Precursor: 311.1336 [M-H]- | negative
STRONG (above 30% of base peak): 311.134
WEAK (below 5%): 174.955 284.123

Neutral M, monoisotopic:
312.1409
Which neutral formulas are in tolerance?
C17H20N4S (0.0 ppm), C15H22FN2O2P (+1.9 ppm), C15H27Cl2FO (-4.6 ppm); 16 CHNOPSFCl formulas within 5 ppm
Formula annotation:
C17H20N4S
Compound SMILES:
Cc1cccc(NC2=NC(=S)N(CC#N)C23CCCCC3)c1
Proposed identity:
{4-[(3-methylphenyl)imino]-2-thioxo-1,3-diazaspiro[4.5]dec-1-yl}acetonitrile
MS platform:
Orbitrap ID-X
Energy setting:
20% (normalized)
